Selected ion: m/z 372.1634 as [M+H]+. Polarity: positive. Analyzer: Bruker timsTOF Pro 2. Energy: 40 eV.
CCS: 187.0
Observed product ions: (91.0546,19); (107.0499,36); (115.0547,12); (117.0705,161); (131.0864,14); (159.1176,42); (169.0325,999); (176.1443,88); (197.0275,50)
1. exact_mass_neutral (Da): 371.1555
2. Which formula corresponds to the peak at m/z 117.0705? C9H9+
3. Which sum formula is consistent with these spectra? C21H25NO3S
4. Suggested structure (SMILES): O=S(C)(=O)c1ccccc1CC(=O)N1C(C)CC(c2ccccc2)C1C
